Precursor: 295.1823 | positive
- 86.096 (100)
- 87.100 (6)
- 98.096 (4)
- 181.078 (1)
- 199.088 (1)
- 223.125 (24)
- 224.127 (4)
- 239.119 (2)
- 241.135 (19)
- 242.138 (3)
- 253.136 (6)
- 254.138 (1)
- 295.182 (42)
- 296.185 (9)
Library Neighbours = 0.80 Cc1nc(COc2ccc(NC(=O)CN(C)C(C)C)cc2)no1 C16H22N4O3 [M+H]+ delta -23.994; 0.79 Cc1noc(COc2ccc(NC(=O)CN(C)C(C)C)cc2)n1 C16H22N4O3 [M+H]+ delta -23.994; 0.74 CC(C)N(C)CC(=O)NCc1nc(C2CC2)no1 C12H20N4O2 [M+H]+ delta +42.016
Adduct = [M+H]+
Formula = C16H23FN2O2
Fragments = 241.135 C12H18FN2O2+; 223.125 C12H16FN2O+; 86.096 C5H12N+
Smiles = CC(C)N(C)CC(=O)Nc1ccc(F)cc1OCC1CC1
Instrument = Bruker timsTOF Pro 2
Collision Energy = 20 eV
Ccs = 170.3
